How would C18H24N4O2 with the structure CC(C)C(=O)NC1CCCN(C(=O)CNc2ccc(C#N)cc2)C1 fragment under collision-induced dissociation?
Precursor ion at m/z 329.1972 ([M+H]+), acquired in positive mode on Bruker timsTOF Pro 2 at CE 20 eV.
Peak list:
(171.150,100)  (329.198,75)  (259.156,42)  (229.098,37)  (84.081,22)  (131.061,21)  (101.107,11)  (242.129,8)  (201.103,4)  (71.049,2)
